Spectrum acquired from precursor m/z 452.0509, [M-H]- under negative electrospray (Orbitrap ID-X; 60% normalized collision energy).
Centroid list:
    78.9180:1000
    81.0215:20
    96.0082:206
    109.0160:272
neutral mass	453.0576
precursor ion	C23H19BrNO4-
formula	C23H20BrNO4
rdbe	14
class	Aryltetralin lignans
smiles	CC(C)C(C(=O)O)N1C(=O)C2C3c4ccccc4C(Br)(c4ccccc43)C2C1=O
